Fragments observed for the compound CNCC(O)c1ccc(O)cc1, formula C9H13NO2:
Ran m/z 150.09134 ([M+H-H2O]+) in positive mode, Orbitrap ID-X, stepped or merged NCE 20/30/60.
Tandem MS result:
150.09143/100(C9H12NO+) 135.06791/43(C8H9NO+) 107.04895/42(C7H7O+) 91.05402/41(C7H7+) 119.04908/16(C8H7O+) 134.05994/12(C8H8NO+) 95.04888/12(C6H7O+)
